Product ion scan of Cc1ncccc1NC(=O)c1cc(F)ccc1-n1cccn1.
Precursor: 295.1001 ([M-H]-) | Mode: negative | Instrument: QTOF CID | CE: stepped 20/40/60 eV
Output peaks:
295.099	27	C16H12FN4O-
249.051	5
205.061	3
161.051	8	C9H6FN2-
145.041	3
134.041	100
114.035	11
107.061	12	C6H7N2-
Collision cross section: 177.9
